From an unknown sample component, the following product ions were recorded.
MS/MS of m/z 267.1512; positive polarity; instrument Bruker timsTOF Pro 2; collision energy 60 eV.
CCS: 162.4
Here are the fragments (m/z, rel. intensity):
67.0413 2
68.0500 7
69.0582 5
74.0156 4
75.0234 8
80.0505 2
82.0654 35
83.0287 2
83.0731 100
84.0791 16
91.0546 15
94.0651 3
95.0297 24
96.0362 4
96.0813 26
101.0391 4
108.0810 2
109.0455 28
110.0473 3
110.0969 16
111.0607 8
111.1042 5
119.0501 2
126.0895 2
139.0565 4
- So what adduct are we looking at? [M+H]+
- Composition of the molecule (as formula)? C14H19FN2O2
- Chemical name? 1-[2-(3-fluorophenoxy)ethyl]piperidine-2-carboxamide
- Structural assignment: NC(=O)C1CCCCN1CCOc1cccc(F)c1
